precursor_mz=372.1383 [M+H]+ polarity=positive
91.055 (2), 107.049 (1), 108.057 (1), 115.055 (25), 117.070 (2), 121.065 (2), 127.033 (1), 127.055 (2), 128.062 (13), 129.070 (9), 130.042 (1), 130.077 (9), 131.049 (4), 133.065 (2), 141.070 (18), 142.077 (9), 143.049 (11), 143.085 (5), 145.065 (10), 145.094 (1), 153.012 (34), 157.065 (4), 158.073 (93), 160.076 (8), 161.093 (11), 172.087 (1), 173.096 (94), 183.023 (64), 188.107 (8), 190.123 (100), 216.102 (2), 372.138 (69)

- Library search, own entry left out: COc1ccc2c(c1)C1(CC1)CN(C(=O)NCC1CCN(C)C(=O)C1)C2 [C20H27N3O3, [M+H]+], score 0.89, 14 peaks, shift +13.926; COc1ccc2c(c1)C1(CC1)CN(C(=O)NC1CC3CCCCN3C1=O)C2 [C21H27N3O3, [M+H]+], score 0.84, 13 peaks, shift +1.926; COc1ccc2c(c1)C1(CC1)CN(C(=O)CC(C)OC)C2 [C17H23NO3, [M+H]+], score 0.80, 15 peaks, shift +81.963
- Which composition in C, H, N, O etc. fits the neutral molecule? C19H21N3O3S
- What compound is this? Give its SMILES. COc1ccc2c(c1)C1(CC1)CN(C(=O)Nc1nc3c(s1)COCC3)C2
- Instrument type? Bruker timsTOF Pro 2
- Which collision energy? stepped 20/40/60 eV
- CCS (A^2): 196.4
